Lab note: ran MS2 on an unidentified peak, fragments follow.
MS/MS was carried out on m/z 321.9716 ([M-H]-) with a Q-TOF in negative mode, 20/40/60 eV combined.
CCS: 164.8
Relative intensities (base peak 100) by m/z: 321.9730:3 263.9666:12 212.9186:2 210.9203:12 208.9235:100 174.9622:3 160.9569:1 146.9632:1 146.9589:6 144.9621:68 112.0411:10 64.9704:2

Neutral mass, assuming [M-H]-: 321.9716 + 1.0073 = 322.9789 Da.
Of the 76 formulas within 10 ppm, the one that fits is C11H11Cl2NO4S (+0.9 ppm, RDBE 6).
Assign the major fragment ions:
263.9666 C9H8Cl2NO2S-, loss of C2H2O2
208.9235 C6H3Cl2O2S-, loss of C5H7NO2
174.9622 C6H4ClO2S-, loss of C5H6ClNO2
144.9621 C6H3Cl2-, loss of C5H7NO4S
112.0411 C5H6NO2-, loss of C6H4Cl2O2S
Suggested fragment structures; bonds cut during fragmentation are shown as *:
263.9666 *N(CC=C)S(=O)(=O)c1cccc(Cl)c1Cl
208.9235 *S(=O)(=O)c1cccc(Cl)c1Cl
144.9621 *c1cccc(Cl)c1Cl
112.0411 *N(CC=C)CC(=O)O
Structure: C=CCN(CC(=O)O)S(=O)(=O)c1cccc(Cl)c1Cl (C11H11Cl2NO4S).
